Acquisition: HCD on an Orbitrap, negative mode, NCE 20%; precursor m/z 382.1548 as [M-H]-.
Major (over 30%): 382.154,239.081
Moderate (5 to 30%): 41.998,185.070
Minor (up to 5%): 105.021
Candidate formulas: C21H25ClF3N (-1.8 ppm), C17H26N3O5P (+2.8 ppm), C24H21N3O2 (-3.4 ppm); 40 CHNOPSFCl formulas within 5 ppm. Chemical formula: C24H21N3O2. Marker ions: 41.998 = cyanate. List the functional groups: amide; benzene ring; indole; furan. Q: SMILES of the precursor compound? c1ccc(Cn2c(C(=O)NCCc3c[nH]c4ccccc34)cc3occc32)cc1.
